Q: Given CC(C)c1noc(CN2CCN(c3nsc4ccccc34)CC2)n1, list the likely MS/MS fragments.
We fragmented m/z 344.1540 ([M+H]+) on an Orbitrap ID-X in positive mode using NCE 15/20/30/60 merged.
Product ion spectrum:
m/z 232.090 100 (C12H14N3S+), 177.048 39 (C9H9N2S+), 82.065 17 (C5H8N+), 98.083 14 (C5H10N2+), 203.064 8 (C11H11N2S+), 151.032 7 (C7H7N2S+), 70.065 6 (C4H8N+), 217.067 4 (C11H11N3S+), 118.041 3, 175.033 3 (C9H7N2S+), 189.048 3 (C10H9N2S+), 83.060 3 (C4H7N2+), 80.049 3 (C5H6N+), 97.076 2 (C5H9N2+).
